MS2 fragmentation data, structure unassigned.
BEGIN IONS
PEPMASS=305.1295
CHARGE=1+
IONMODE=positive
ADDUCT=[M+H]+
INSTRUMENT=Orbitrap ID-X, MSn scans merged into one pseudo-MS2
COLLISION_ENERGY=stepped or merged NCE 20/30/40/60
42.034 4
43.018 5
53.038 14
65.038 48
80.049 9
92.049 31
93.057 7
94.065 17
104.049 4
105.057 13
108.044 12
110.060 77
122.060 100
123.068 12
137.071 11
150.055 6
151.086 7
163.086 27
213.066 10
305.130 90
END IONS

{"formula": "C16H17FN2O3", "smiles": "COc1ncccc1CN(C)C(=O)COc1ccc(F)cc1", "name": "2-(4-FLUOROPHENOXY)-N-[(2-METHOXYPYRIDIN-3-YL)METHYL]-N-METHYLACETAMIDE"}
